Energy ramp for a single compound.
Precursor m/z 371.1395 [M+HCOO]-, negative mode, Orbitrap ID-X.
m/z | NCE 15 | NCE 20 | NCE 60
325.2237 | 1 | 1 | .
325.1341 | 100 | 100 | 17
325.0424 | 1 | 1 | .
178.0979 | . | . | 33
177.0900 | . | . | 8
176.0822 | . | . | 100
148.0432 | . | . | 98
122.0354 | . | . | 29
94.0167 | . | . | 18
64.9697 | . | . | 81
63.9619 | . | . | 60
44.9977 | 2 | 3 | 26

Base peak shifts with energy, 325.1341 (C14H21N4O3S-) first, then 176.0822 (C9H10N3O-) at the top of the ramp.
Q: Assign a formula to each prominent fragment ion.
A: 325.1341 C14H21N4O3S-, 178.0979 C9H12N3O-, 176.0822 C9H10N3O-, 148.0432 C5H10NO2S-, 122.0354 C5H4N3O-, 94.0167 C4H2N2O-, 64.9697 HO2S-, 63.9619 O2S-
Q: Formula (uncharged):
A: C14H22N4O3S
Q: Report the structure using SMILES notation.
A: c1[nH]ncc1C(=O)N1CCC(S(=O)(=O)N2CCCCC2)CC1
